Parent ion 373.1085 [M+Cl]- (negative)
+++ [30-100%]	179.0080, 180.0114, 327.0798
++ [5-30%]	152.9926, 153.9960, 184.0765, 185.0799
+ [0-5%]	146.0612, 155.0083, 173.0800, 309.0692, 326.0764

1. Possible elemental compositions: C15H27FO3S2 (+1.6 ppm), C9H20FN8O3P (+3.2 ppm), C18H18N4O3 (+3.6 ppm); 27 CHNOPSFCl formulas within 5 ppm
2. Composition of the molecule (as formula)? C18H18N4O3
3. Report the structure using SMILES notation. Cc1cccc(NC(=O)NCCn2nc(-c3ccco3)ccc2=O)c1
4. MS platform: Orbitrap ID-X, MSn scans merged into one pseudo-MS2
5. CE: stepped or merged NCE 15/20/40/60
